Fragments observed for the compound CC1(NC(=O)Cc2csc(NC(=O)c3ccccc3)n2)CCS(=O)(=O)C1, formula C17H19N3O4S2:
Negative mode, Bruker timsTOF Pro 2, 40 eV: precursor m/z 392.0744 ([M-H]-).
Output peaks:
       m/z  intensità
   217.044        100
   145.041         61
   137.007         18
   190.034          7
Ion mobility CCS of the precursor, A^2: 192.7
